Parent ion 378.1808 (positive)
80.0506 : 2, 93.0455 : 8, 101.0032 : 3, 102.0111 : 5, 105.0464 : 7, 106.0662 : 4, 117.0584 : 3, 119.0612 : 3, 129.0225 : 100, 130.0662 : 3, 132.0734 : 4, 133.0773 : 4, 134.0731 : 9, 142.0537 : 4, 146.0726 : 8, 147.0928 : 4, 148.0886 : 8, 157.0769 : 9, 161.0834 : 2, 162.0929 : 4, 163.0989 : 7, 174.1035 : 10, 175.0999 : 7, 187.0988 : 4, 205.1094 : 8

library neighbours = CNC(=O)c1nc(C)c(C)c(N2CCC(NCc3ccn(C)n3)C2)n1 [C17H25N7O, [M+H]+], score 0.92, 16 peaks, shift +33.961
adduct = [M+H]+
neutral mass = 377.1731
candidate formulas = C17H24ClN7O (+1.2 ppm), C17H26F3N3OS (-3.6 ppm), C20H20FN7 (-7.7 ppm); 71 CHNOPSFCl formulas within 10 ppm
formula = C17H24ClN7O
fragments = 157.0769 C10H9N2+; 129.0225 C5H6ClN2+; 119.0612 C7H7N2+; 93.0455 C5H5N2+
groups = amide; secondary amine; pyrrolidine; pyrazole; pyrimidine; aryl chloride
smiles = CNC(=O)c1nc(C)c(C)c(N2CCC(NCc3nn(C)cc3Cl)C2)n1
instrument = Bruker timsTOF Pro 2
collision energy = 60 eV
ccs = 191.3
